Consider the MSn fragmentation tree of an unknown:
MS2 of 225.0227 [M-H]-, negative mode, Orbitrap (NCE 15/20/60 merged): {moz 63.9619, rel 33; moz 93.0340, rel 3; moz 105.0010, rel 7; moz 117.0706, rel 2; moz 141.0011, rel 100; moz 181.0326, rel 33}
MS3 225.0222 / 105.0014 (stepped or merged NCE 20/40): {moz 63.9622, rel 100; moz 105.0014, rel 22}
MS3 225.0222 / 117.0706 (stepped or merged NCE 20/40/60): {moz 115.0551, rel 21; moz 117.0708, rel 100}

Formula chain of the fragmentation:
C10H9O4S-, minus C7H4O2 gives C3H5O2S-
What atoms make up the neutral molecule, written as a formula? C10H10O4S
Proposed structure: O=C(O)C1(S(=O)(=O)c2ccccc2)CC1
